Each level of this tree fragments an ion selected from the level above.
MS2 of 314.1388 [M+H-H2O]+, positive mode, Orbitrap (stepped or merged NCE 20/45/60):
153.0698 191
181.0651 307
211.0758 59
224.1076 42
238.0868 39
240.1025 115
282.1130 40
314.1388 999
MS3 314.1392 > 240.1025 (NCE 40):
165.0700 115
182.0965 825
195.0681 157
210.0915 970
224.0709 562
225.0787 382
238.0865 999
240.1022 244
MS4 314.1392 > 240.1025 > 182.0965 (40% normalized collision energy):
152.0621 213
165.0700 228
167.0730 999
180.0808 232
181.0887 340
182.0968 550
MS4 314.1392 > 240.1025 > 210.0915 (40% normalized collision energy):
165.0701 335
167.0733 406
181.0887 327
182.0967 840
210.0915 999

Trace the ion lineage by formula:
C18H20NO4+ -(C3H6O2)-> C15H14NO2+ -(C2H2O2)-> C13H12N+
C18H20NO4+ -(C3H6O2)-> C15H14NO2+ -(CH2O)-> C14H12NO+
1. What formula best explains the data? C18H21NO5
2. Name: Tazettine
3. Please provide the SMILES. COC1C=CC23c4cc5c(cc4COC2(O)CN(C)C3C1)OCO5
